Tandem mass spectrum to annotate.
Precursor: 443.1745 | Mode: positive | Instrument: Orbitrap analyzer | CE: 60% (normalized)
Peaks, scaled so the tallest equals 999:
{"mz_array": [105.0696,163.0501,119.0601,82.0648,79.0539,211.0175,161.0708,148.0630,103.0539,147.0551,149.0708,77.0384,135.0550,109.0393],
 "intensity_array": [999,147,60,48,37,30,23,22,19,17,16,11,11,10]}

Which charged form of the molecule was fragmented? [M+H]+. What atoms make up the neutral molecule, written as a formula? C22H26N4O4S. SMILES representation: Cc1cccc(CNC(=O)C2CCN(S(=O)(=O)c3ccc(-c4cc(C)[nH]n4)o3)CC2)c1. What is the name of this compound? 1-{[5-(3-METHYL-1H-PYRAZOL-5-YL)FURAN-2-YL]SULFONYL}-N-[(3-METHYLPHENYL)METHYL]PIPERIDINE-4-CARBOXAMIDE.
